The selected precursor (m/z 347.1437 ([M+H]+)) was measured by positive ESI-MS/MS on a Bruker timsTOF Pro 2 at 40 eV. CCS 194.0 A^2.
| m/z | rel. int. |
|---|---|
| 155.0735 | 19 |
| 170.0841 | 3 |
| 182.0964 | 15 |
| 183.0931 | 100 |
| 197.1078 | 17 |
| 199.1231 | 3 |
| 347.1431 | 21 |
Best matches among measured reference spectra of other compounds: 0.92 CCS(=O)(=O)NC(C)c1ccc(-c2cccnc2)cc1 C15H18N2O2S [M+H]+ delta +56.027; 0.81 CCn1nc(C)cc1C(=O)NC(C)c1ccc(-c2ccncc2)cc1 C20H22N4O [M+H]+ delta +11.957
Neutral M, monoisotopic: 346.1351
Which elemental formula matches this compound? C18H22N2O3S
In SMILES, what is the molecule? COCC1(S(=O)(=O)NC(C)c2ccc(-c3cccnc3)cc2)CC1
